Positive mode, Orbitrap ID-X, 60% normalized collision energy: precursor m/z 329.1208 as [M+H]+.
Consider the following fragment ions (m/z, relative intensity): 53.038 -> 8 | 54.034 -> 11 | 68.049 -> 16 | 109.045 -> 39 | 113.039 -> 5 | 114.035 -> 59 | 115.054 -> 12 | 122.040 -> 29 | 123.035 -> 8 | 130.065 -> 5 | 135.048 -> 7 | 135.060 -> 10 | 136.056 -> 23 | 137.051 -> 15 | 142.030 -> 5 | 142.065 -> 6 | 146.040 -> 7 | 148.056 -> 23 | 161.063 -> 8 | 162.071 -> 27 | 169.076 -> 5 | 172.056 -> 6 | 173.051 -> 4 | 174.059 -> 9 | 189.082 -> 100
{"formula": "C17H14F2N4O", "smiles": "O=C(NCCc1ccn(-c2ccc(F)cc2)n1)c1ccc(F)cn1"}
